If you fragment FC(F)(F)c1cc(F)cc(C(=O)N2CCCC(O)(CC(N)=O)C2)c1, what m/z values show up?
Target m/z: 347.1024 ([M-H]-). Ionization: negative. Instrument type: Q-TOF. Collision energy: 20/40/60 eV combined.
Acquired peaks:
288.066	100
270.055	9
268.060	14
248.054	16
228.047	5
205.028	6
200.052	11
163.018	23
143.012	9
CCS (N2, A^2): 172.2
